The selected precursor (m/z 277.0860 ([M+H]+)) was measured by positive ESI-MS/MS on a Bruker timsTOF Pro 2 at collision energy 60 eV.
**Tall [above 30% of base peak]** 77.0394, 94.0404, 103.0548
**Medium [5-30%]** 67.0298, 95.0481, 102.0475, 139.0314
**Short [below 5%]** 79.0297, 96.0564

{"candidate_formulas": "C10H14ClFN4O2 (-0.8 ppm), C13H13ClN4O (+3.4 ppm), C15H13FO4 (-3.9 ppm), C9H18ClFO6 (+4.1 ppm), C7H15ClF2N4O3 (-4.9 ppm); 41 CHNOPSFCl formulas within 10 ppm", "formula": "C13H13ClN4O", "fragments": "139.0314 C8H8Cl+; 103.0548 C8H7+; 102.0475 C8H6+; 96.0564 C4H6N3+; 94.0404 C4H4N3+; 77.0394 C6H5+", "smiles": "c1cc(Cl)ccc1CCNC(=O)c1nccnc1N"}
